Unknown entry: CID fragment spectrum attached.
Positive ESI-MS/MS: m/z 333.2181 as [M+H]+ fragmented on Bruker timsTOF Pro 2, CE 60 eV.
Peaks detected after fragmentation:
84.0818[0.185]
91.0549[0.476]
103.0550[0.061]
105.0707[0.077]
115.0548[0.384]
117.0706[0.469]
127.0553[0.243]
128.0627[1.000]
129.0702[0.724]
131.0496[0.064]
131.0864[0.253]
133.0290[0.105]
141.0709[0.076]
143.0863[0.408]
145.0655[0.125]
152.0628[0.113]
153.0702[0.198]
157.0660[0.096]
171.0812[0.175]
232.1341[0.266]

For [M+H]+ the neutral molecule weighs 333.2181 - 1.0073 = 332.2108.
A 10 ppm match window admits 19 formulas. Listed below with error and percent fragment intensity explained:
C19H28N2O3 +2.5 ppm, 94%
C17H25FN6 -5.0 ppm, 88%
C14H26F2N6O -8.4 ppm, 48%
C24H28O -9.6 ppm, 90%
Peak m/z 232.1341 is consistent with C14H18NO2+, a subformula of C19H28N2O3 but not of C24H28O.
Fragment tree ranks C19H28N2O3 first (+2.5 ppm, RDBE 7).
Formulas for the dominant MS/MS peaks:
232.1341 C14H18NO2+, loss of C5H11NO
143.0863 C11H11+, loss of C8H18N2O3
129.0702 C10H9+, loss of C9H20N2O3
128.0627 C10H8+, loss of C9H21N2O3
117.0706 C9H9+, loss of C10H20N2O3
115.0548 C9H7+, loss of C10H22N2O3
91.0549 C7H7+, loss of C12H22N2O3; benzyl/tropylium
Proposed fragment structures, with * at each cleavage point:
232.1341 *C(C)N1CCC(c2ccccc2C(=O)O)CC1
Formula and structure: C19H28N2O3; CCN(CC)C(=O)C(C)N1CCC(c2ccccc2C(=O)O)CC1
